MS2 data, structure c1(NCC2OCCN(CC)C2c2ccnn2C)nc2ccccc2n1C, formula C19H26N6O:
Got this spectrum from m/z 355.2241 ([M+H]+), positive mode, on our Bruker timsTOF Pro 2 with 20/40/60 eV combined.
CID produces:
72.082 / 21; 92.050 / 27; 95.061 / 21; 98.061 / 33; 119.061 / 121; 125.072 / 229; 126.092 / 137; 131.061 / 58; 132.069 / 139; 148.087 / 30; 160.087 / 999; 196.145 / 22; 208.146 / 32; 266.141 / 21; 355.225 / 998
Collision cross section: 263.0
